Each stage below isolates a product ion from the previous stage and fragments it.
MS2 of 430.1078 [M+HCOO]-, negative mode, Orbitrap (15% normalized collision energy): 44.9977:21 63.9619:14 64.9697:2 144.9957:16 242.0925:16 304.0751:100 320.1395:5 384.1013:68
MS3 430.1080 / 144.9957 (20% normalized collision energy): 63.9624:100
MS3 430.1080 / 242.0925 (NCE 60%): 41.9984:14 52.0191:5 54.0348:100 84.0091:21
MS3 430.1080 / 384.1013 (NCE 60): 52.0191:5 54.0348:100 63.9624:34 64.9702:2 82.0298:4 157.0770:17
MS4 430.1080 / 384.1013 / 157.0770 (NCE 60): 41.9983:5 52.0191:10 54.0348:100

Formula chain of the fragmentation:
C20H20N3O6S-, minus C15H15N3O3 gives C5H5O3S-
C20H20N3O6S-, minus CH2O2 gives C19H18N3O4S-, minus C9H9NO4S gives C10H9N2-
Which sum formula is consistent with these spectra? C19H19N3O4S
Compound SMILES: c1(C(=O)N2CC(S(=O)(=O)Cc3ccco3)C2)cc(-c2ccccc2)nn1C
